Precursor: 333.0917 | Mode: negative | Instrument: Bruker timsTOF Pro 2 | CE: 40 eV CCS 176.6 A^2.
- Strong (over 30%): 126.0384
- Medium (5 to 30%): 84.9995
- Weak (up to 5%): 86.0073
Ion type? [M-H]-
Neutral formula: C16H18N2O4S
Exercise: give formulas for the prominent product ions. 126.0384 C6H8NS-, 86.0073 C3H4NS-, 84.9995 C3H3NS-
Enter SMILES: CCc1nc(CC(=O)NCc2ccc(OC)c(C(=O)O)c2)cs1
